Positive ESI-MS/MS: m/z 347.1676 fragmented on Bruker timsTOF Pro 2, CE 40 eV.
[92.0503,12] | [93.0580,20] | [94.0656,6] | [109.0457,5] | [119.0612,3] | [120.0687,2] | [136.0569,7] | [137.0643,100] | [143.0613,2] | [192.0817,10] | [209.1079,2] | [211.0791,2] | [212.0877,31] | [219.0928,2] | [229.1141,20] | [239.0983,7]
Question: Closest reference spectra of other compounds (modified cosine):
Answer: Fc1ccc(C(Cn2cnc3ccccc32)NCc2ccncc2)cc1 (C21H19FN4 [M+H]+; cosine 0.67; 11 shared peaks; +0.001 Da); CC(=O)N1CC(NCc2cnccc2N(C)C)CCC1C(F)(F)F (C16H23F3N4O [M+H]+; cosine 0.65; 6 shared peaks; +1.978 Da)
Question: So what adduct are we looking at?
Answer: [M+H]+
Question: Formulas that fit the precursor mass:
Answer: C11H28FN4O3PS (-0.2 ppm), C8H18F4N10O (+0.6 ppm), C21H19FN4 (+2.7 ppm), C11H27ClN4O6 (-4.6 ppm), C23H22O3 (+9.9 ppm); 57 CHNOPSFCl formulas within 10 ppm
Question: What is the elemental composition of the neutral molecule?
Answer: C21H19FN4
Question: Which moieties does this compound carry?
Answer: secondary amine; benzene ring; pyridine; imidazole; aryl fluoride
Question: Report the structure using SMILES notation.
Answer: Fc1ccc(C(Cn2cnc3ccccc32)NCc2ccccn2)cc1
